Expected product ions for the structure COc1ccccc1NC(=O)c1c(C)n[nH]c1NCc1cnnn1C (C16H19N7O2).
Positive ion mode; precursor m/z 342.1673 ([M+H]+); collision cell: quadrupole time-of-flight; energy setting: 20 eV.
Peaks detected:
122.072(51)
124.051(4)
136.051(9)
148.052(3)
150.067(5)
163.099(100)
191.094(37)
219.100(18)
259.121(4)
314.162(9)
342.168(12)
CCS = 189.2
